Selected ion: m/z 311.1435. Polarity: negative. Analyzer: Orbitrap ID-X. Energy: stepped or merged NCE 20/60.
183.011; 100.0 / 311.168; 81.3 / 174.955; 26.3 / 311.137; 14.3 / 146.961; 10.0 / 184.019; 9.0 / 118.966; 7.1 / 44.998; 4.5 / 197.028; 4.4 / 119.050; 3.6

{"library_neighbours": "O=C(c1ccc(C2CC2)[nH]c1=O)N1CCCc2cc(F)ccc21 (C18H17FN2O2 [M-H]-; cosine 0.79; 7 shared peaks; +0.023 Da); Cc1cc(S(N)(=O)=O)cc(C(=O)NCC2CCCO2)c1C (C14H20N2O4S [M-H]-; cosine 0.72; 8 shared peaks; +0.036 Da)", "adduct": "[M-H]-", "neutral_mass": "312.1508", "formula": "C15H24N2O3S", "fragments": "44.998 CHO2-", "groups": "carboxylic acid; methoxy; tertiary amine; piperidine; thiazole", "smiles": "COC1(C(=O)O)CCN(Cc2nc(C(C)(C)C)cs2)CC1"}
